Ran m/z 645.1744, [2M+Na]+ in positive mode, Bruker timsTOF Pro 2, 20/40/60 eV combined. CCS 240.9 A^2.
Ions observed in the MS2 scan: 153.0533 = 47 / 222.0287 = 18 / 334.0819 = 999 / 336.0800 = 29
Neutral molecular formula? C15H18ClNO4
Molecule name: 2-{N-[(4-chlorophenyl)methyl]-1-(3-methoxycyclobutyl)formamido}acetic acid
Structure, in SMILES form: c1(Cl)ccc(CN(CC(=O)O)C(=O)C2CC(OC)C2)cc1
